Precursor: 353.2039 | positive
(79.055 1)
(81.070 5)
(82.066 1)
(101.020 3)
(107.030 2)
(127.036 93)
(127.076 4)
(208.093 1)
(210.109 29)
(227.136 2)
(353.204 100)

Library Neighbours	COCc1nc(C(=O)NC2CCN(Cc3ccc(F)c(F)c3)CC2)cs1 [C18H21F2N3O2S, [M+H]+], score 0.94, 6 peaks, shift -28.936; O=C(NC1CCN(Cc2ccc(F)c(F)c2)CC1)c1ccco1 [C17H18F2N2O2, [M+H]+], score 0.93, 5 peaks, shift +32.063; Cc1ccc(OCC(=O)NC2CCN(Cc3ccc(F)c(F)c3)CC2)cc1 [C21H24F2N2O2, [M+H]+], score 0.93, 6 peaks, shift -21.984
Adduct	[M+H]+
Neutral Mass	352.1962
Formula	C19H26F2N2O2
Fragments	210.109 C12H14F2N+; 127.036 C7H5F2+; 81.070 C6H9+
Smiles	CC1CC(C(=O)NC2CCN(Cc3ccc(F)c(F)c3)CC2)CCO1
Instrument	Bruker timsTOF Pro 2
Collision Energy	stepped 20/40/60 eV
Ccs	183.7
